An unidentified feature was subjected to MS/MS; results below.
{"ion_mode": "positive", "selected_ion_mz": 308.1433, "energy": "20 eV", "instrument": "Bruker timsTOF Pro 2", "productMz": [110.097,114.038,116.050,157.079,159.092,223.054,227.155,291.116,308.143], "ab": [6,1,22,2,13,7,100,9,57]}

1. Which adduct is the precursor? [M+H]+
2. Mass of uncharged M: 307.1354
3. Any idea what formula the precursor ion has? C15H22N3O2S+
4. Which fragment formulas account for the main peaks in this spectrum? 291.116 C15H19N2O2S+; 223.054 C10H11N2O2S+; 116.050 C8H6N+; 110.097 C7H12N+
5. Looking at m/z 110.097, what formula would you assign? C7H12N+
6. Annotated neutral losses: H3N (ammonia) to 291.116
7. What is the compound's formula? C15H21N3O2S
8. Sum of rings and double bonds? 7
9. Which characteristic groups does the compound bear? primary amine, nitrile, sulfonamide, benzene ring, piperidine
10. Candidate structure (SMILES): CC(N)C1CCCN(S(=O)(=O)Cc2cccc(C#N)c2)C1
